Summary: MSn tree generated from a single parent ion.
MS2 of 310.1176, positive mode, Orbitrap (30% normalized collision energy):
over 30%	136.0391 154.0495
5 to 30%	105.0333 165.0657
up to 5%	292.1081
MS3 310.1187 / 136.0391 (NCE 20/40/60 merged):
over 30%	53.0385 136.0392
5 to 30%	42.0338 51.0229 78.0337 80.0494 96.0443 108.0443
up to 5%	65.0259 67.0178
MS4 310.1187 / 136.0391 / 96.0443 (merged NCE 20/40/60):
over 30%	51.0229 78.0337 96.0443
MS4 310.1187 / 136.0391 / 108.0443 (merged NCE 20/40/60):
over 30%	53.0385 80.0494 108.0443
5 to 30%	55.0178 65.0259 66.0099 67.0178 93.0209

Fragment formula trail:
C17H16N3O3+, minus C10H10N2O gives C7H6NO2+, minus C2O gives C5H6NO+
C17H16N3O3+, minus C10H10N2O gives C7H6NO2+, minus CO gives C6H6NO+
adduct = [M+H]+
formula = C17H15N3O3
smiles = c1c(CNC(=O)c2cccn(C)c2=O)noc1-c1ccccc1
